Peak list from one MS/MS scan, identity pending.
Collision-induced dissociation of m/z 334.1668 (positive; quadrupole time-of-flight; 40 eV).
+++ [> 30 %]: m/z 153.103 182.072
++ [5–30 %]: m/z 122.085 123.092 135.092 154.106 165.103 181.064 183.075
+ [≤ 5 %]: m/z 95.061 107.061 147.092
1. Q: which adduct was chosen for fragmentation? [M+H]+
2. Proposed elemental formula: C19H19N5O
3. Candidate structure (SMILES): O1CCC(CNc2c(C#N)cnc3ccccc23)C1c1nccn1C
